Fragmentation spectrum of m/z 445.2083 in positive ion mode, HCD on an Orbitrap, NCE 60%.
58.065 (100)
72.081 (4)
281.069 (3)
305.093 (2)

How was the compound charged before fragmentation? [M+H]+. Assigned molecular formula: C22H28N4O6. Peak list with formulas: 72.081 C4H10N+, 58.065 C3H8N+. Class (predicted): Anthracenes / Anthraquinones. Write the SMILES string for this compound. C[N+](C)([O-])CCNc1ccc(NCC[N+](C)(C)[O-])c2c1C(=O)c1c(O)ccc(O)c1C2=O. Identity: Banoxantrone.
